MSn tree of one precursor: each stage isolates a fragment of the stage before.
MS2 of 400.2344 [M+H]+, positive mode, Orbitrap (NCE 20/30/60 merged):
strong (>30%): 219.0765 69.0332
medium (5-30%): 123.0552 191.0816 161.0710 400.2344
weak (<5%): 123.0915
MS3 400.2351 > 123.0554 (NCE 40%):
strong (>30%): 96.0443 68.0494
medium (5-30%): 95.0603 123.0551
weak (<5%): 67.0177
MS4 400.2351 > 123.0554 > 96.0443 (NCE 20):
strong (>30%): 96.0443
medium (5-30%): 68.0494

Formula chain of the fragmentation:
C21H30N5O3+ -(C15H23N3O2)-> C6H7N2O+ -(CHN)-> C5H6NO+
Formula	C21H29N5O3
Name	N-[6-({METHYL[3-(1,3,5-TRIMETHYL-1H-PYRAZOL-4-YL)PROPYL]CARBAMOYL}METHOXY)PYRIDIN-3-YL]CYCLOPROPANECARBOXAMIDE
Smiles	Cc1nn(C)c(C)c1CCCN(C)C(=O)COc1ccc(NC(=O)C2CC2)cn1
